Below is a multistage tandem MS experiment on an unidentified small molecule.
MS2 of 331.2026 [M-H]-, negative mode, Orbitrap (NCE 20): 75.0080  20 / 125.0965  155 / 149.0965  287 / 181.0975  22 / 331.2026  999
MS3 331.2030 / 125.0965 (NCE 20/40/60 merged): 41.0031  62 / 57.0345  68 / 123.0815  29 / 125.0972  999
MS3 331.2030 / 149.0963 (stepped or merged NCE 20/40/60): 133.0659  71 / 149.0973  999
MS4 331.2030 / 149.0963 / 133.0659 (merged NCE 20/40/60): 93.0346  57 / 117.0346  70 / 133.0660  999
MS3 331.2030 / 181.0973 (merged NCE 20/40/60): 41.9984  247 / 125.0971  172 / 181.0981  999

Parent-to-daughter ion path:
C19H27N2O3-, minus C9H14N2O2 gives C10H13O-, minus CH4 gives C9H9O-
C19H27N2O3-, minus C10H14O gives C9H13N2O2-
Candidate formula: C19H28N2O3. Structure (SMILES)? c1cc(C(C)(C)C)ccc1OCC(=O)NNC(=O)C1CCCCC1. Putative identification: N'-[2-(4-tert-butylphenoxy)acetyl]cyclohexanecarbohydrazide.
